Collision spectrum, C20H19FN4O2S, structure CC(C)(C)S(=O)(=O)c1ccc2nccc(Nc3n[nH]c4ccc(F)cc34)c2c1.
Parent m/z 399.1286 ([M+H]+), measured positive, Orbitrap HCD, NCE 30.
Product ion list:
- medium [5–30 %]: 278.096 399.129 [C20H20FN4O2S+]
- strong [> 30 %]: 343.066 [C16H12FN4O2S+]
